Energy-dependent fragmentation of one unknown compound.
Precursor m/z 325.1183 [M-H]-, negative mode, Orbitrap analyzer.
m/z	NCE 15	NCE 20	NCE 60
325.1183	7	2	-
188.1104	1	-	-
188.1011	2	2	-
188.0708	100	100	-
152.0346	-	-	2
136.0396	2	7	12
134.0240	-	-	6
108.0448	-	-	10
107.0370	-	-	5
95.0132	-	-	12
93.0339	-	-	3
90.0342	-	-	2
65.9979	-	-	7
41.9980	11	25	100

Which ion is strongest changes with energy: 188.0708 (C11H10NO2-) at the low end, 41.9980 (CNO-) at the high end.
fragments	188.0708 C11H10NO2-; 136.0396 C7H6NO2-; 108.0448 C6H6NO-; 95.0132 C5H3O2-; 41.9980 CNO-
formula	C18H18N2O4
smiles	O=C(NCC1(O)CCc2ccccc21)Nc1ccc2c(c1)OCO2
